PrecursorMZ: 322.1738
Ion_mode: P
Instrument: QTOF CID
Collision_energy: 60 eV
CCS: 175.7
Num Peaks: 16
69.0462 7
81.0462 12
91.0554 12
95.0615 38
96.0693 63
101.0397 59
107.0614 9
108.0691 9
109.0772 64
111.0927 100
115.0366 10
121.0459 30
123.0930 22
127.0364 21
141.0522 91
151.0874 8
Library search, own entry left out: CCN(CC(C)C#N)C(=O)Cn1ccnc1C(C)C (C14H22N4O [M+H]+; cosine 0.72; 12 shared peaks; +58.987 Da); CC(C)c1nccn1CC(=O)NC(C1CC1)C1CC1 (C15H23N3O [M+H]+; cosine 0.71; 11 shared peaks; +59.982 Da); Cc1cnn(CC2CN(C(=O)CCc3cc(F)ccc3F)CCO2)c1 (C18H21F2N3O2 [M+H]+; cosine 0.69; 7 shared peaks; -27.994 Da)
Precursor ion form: [M+H]+
Molecular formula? C17H21F2N3O
Annotated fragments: 151.0874 C8H11N2O+; 141.0522 C8H7F2+; 127.0364 C7H5F2+; 115.0366 C6H5F2+; 111.0927 C6H11N2+; 96.0693 C5H8N2+; 69.0462 C3H5N2+
Propose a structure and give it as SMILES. CC(C)c1nccn1CC(=O)N(C)C(C)c1ccc(F)c(F)c1
